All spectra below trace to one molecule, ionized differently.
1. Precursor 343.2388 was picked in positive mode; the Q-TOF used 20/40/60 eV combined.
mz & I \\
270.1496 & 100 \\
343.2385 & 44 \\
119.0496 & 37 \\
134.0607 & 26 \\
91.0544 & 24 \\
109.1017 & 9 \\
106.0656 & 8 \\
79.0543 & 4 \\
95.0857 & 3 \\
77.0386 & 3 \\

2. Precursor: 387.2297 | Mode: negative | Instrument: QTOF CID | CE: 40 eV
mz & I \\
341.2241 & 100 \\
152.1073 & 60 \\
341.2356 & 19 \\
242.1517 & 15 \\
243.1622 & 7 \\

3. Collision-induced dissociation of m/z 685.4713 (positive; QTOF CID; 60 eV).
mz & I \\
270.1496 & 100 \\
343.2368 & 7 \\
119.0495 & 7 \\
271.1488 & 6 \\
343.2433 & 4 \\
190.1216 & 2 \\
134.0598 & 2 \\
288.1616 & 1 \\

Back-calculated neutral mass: 342.2315 from 343.2388 as [M+H]+, 342.2315 from 387.2297 as [M+HCOO]-, 342.2320 from 685.4713 as [2M+H]+.
Formula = C21H30N2O2
Fragments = from the [M+HCOO]- precursor, 341.2241 C21H29N2O2-, 152.1073 C9H14NO-
Smiles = CCC(C)NC(=O)c1cccc(CNC(=O)CC2CC3CCC2C3)c1
